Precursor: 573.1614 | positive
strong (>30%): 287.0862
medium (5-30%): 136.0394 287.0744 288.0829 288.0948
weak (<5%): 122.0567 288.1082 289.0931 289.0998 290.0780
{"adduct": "[2M+H]+", "formula": "C15H14N2O2S", "fragments": "136.0394 C7H6NO2+", "smiles": "Cn1cc(C(=O)N2CCSc3ccccc32)ccc1=O", "name": "5-(3,4-dihydro-2H-1,4-benzothiazine-4-carbonyl)-1-methyl-1,2-dihydropyridin-2-one", "instrument": "Bruker timsTOF Pro 2", "collision_energy": "40 eV", "ccs": "250.3"}
